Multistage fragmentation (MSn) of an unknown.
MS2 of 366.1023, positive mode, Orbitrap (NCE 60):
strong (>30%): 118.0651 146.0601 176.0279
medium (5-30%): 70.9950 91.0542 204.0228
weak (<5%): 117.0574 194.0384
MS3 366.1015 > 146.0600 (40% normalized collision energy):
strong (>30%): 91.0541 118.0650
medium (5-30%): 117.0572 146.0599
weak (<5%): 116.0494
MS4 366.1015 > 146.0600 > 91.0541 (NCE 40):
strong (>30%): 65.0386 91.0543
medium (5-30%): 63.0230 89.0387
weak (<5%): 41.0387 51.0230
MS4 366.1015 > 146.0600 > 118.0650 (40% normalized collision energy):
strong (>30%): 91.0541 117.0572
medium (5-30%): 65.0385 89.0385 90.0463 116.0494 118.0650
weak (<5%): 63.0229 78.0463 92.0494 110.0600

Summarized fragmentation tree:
C18H16N5O2S+ -(C9H8N4OS)-> C9H8NO+ -(C2HNO)-> C7H7+
C18H16N5O2S+ -(C9H8N4OS)-> C9H8NO+ -(CO)-> C8H8N+
1. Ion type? [M+H]+
2. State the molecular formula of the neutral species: C18H15N5O2S
3. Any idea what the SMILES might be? O=C(Cc1csc(-c2ncccn2)n1)NCc1ccc2c(c1)CC(=O)N2
